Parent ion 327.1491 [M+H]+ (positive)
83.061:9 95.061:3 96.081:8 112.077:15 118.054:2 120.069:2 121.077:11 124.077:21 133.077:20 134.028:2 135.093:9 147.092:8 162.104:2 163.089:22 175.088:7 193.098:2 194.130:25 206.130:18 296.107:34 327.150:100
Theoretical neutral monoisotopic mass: 326.1413. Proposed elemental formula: C14H22N4O3S. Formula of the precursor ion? C14H23N4O3S+. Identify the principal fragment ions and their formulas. 296.107 C13H18N3O3S+; 194.130 C10H16N3O+; 163.089 C6H15N2OS+; 133.077 C8H9N2+; 124.077 C7H10NO+. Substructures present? lactam, sulfonamide, imidazole. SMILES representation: CN1C(=O)CCC(CNS(=O)(=O)C2CC2)C1c1nccn1C. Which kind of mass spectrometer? Bruker timsTOF Pro 2. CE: 20/40/60 eV combined. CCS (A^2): 172.8.
